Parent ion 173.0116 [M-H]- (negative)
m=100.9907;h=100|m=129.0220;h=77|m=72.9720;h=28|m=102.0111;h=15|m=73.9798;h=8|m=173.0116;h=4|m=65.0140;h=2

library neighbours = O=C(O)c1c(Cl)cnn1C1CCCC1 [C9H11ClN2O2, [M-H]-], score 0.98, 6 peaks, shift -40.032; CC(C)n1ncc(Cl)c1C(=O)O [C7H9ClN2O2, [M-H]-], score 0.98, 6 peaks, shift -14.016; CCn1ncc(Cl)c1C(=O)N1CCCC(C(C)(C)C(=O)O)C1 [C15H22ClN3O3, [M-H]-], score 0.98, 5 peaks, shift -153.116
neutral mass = 174.0196
candidate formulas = C5H7N2O3P (-3.2 ppm), C6H7ClN2O2 (-4.2 ppm)
formula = C6H7ClN2O2
fragments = 129.0220 C5H6ClN2-; 100.9907 C3H2ClN2-
smiles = CCn1ncc(Cl)c1C(=O)O
instrument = Orbitrap ID-X
collision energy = stepped or merged NCE 15/20/60
